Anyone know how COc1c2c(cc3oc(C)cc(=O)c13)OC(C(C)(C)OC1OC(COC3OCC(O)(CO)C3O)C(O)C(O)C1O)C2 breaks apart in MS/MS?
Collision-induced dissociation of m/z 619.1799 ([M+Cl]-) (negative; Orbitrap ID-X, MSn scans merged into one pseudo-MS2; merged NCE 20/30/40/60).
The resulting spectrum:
'59.014','652' C2H3O2-
'71.014','180' C3H3O2-
'89.024','339' C3H5O3-
'149.045','562' C5H9O5-
'239.071','115' C15H11O3-
'271.097','999' C16H15O4-
'619.181','431'
